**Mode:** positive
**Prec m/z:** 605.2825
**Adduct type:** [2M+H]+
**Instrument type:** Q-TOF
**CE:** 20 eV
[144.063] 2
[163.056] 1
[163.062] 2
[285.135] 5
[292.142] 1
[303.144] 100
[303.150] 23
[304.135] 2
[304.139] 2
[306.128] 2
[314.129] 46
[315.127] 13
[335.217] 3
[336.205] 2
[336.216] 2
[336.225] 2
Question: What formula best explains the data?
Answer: C15H18N4O3
Question: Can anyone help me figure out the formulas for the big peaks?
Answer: 303.144 C15H19N4O3+; 285.135 C15H17N4O2+
Question: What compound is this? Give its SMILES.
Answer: OC(=O)C1CCCCC1(C)NC(=O)c1ccc2[nH]nnc2c1
